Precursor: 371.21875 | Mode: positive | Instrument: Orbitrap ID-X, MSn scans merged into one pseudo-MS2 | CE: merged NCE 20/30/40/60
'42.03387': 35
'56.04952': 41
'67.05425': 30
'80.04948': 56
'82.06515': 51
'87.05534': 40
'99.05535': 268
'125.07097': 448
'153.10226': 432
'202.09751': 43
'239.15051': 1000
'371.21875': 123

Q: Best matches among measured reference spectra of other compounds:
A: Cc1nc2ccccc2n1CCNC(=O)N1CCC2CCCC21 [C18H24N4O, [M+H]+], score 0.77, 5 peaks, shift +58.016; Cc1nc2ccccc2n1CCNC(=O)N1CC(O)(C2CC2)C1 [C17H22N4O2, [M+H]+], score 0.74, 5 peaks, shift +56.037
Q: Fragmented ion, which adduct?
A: [M+H]+
Q: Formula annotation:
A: C19H26N6O2
Q: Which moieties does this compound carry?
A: urea, benzene ring, piperidine, imidazole
Q: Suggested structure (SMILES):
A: Cc1nc2ccccc2n1CCNC(=O)N1CCC(N2CCNC2=O)CC1
